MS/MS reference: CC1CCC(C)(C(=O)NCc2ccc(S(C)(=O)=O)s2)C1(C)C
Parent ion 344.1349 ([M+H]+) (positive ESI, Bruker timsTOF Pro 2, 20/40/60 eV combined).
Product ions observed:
```text
344.135 ... 100 "C16H26NO3S2+"
174.989 ... 25 "C6H7O2S2+"
153.128 ... 5 "C10H17O+"
125.133 ... 56 "C9H17+"
113.006 ... 77
111.998 ... 2
85.012 ... 9 "C4H5S+"
83.086 ... 5 "C6H11+"
```
Ion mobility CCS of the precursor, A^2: 183.7
